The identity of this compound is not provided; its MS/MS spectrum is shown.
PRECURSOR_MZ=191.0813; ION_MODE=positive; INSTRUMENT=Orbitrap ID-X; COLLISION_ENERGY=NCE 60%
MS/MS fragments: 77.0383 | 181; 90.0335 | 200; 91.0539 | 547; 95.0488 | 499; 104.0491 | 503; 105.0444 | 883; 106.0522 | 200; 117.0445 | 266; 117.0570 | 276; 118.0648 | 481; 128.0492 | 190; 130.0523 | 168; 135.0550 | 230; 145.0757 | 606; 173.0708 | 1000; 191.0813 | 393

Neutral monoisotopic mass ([M+H]+): 191.0813 - 1.0073 = 190.0740 Da
The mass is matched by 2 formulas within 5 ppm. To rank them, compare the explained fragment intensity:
C10H10N2O2 -1.1 ppm, 100%
C5H11ClN6 +3.4 ppm, 0%
C10H10N2O2 explains m/z 173.0708 as C10H9N2O+, a fragment for which C5H11ClN6 has no subformula.
The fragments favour C10H10N2O2 (-1.1 ppm; RDBE 7).
Given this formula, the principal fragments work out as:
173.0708 C10H9N2O+, loss of water (H2O)
145.0757 C9H9N2+, loss of formic acid (or H2O + CO) (CH2O2)
135.0550 C7H7N2O+, loss of C3H4O
130.0523 C8H6N2+, loss of C2H5O2
128.0492 C9H6N+, loss of CH5NO2
117.0445 C7H5N2+, loss of C3H6O2
Give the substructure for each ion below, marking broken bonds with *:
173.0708 *C(=O)c1ccn2c(C)cc(C)nc12
145.0757 *c1ccn2c(C)cc(C)nc12
Final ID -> Cc1cc(C)n2ccc(C(=O)O)c2n1 | C10H10N2O2
